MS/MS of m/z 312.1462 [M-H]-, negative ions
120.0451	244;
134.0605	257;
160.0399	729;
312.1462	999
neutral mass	313.1539
candidate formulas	C13H23ClF3N3 (+0.7 ppm), C16H19N5O2 (-1.3 ppm), C13H25F2NO3S (+3.7 ppm), C13H20FN5O3 (-4.9 ppm); 13 CHNOPSFCl formulas within 5 ppm
formula	C16H19N5O2
smiles	CN(C)c1ccnc(CNC(=O)CNC(=O)c2ccccc2)n1
instrument	Orbitrap ID-X
collision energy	NCE 30
